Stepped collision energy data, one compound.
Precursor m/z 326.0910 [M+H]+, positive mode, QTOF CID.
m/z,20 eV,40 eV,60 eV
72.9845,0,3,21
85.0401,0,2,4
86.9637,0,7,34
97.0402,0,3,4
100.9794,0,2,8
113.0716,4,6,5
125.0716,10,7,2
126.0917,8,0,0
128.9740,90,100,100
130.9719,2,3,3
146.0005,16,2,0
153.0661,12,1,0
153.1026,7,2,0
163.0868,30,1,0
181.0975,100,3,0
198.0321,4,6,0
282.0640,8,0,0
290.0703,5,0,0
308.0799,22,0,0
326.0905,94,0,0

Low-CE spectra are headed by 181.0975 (C9H13N2O2+); high-CE spectra are headed by 128.9740 (C5H2ClO2+).
Question: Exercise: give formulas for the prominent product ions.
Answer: 308.0799 C14H15ClN3O3+, 181.0975 C9H13N2O2+, 163.0868 C9H11N2O+, 153.0661 C7H9N2O2+, 146.0005 C5H5ClNO2+, 128.9740 C5H2ClO2+, 125.0716 C6H9N2O+, 72.9845 C3H2Cl+
Question: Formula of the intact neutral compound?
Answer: C14H16ClN3O4
Question: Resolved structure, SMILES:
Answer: C1OCC(NC(=O)c2ccoc2Cl)C1Oc1cnn(CC)c1
